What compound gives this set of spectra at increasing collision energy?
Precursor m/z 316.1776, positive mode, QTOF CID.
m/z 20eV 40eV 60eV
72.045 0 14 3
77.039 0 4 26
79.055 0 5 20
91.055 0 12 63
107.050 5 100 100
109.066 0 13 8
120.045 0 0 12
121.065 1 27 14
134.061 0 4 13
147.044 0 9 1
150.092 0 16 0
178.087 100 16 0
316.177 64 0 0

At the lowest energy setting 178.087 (C10H12NO2+) is the base peak; at the highest, 107.050 (C7H7O+) is.
{"adduct": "[M+H]+", "fragments": "178.087 C10H12NO2+; 150.092 C9H12NO+; 134.061 C8H8NO+; 121.065 C8H9O+; 120.045 C7H6NO+; 109.066 C7H9O+; 107.050 C7H7O+; 91.055 C7H7+", "formula": "C16H21N5O2", "smiles": "CNC(=O)COc1ccccc1CNC1CCc2ncnn2C1", "name": "N-methyl-2-{2-[({5H,6H,7H,8H-[1,2,4]triazolo[1,5-a]pyridin-6-yl}amino)methyl]phenoxy}acetamide"}
